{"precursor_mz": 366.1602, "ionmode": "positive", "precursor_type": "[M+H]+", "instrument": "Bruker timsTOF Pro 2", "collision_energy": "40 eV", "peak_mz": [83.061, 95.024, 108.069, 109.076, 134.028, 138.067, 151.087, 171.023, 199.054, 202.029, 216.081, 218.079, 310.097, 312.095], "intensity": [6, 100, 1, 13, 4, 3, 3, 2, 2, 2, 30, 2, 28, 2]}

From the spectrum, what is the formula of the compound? C16H23N5O3S. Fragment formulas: 310.097 C12H16N5O3S+, 134.028 C4H8NO2S+, 109.076 C6H9N2+, 95.024 C4H3N2O+, 83.061 C4H7N2+. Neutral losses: C4H8 (butene) to 310.097. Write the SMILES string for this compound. n1(C)cc(C2CS(=O)(=O)CCN2C(=O)c2cnn(C(C)(C)C)c2)cn1. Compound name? 4-(1-tert-butyl-1H-pyrazole-4-carbonyl)-3-(1-methyl-1H-pyrazol-4-yl)-1lambda6-thiomorpholine-1,1-dione.
